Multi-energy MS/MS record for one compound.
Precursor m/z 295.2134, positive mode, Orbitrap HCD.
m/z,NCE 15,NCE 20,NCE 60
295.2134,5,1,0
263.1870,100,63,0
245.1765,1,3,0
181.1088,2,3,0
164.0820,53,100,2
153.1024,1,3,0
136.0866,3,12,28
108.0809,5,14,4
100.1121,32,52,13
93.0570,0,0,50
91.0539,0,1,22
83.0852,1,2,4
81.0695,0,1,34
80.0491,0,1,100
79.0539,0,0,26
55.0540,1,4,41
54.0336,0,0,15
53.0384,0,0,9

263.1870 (C14H23N4O+) dominates at low energy and 80.0491 (C5H6N+) at high energy.
Adduct	[M+H]+
Formula	C15H26N4O2
Name	N-(2-ethyl-2-methoxybutyl)-1-[(1H-1,2,3-triazol-5-yl)methyl]cyclobutane-1-carboxamide
Smiles	CCC(CC)(CNC(=O)C1(Cc2cn[nH]n2)CCC1)OC
